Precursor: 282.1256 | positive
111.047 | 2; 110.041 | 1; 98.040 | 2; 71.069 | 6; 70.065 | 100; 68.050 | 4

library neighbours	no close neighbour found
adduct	[M+H]+
formula	C13H16FN3O3
diagnostic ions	70.065 = pyrrolinium (proline/pyrrolidine immonium)
groups	amide, methoxy, secondary amine, carbamate, benzene ring, pyrrolidine, aryl fluoride
smiles	COC(=O)Nc1cc(NC(=O)C2CCCN2)ccc1F
instrument	Bruker timsTOF Pro 2
collision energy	60 eV
ccs	161.1
